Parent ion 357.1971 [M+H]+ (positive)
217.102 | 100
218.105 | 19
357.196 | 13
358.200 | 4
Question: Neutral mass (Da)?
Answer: 356.1889
Question: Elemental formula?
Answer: C24H24N2O
Question: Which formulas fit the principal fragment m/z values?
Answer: 217.102 C17H13+
Question: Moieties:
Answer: amide; secondary amine; benzene ring; pyrrolidine
Question: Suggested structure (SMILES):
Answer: O=C(NC(c1ccccc1)c1cccc2ccccc12)C1CC12CCNC2
Question: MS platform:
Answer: Bruker timsTOF Pro 2
Question: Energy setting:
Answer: 20 eV
Question: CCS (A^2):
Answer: 192.6
